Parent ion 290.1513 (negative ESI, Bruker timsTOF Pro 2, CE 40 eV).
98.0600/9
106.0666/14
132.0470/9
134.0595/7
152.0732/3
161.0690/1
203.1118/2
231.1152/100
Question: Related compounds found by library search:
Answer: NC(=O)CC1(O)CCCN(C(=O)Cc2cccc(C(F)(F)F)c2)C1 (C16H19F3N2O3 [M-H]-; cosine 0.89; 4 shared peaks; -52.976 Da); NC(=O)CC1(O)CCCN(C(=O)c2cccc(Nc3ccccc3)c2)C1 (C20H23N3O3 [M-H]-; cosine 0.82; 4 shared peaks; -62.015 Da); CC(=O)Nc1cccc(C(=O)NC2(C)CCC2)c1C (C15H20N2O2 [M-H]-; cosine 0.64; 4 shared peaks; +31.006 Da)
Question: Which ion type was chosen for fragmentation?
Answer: [M-H]-
Question: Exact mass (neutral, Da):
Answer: 291.1583
Question: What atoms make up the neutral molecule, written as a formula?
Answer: C15H21N3O3
Question: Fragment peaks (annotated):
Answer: 231.1152 C13H15N2O2-, 152.0732 C8H10NO2-, 132.0470 C8H6NO-, 106.0666 C7H8N-
Question: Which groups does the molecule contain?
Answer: amide; alcohol; piperidine
Question: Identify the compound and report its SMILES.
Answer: NC(=O)CC1(O)CCCN(C(=O)c2cc[nH]c2C2CC2)C1
Question: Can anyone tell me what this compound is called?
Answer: 2-[1-(2-cyclopropyl-1H-pyrrole-3-carbonyl)-3-hydroxypiperidin-3-yl]acetamide
